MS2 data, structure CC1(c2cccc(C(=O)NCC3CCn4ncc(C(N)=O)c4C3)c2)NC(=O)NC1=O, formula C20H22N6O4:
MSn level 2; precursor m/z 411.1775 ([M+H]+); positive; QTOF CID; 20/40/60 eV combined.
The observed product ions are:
+++ >30%	161.072 394.151
++ 5-30%	217.062 289.109 361.117 376.140
